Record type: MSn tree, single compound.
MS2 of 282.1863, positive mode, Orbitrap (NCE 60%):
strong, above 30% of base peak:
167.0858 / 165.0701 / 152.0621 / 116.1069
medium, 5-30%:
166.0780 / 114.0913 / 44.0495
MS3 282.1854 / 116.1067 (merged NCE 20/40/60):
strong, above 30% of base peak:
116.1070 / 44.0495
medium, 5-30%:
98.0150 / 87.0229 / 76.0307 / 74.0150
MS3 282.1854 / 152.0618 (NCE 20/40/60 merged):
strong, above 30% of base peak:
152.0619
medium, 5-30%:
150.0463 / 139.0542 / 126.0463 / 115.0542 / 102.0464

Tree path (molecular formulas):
C19H24NO+, minus C13H10 gives C6H14NO+
- Give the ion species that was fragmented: [M+H]+
- Proposed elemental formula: C19H23NO
- Identity: diphenylpyraline
- Canonical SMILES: CN1CCC(OC(c2ccccc2)c2ccccc2)CC1
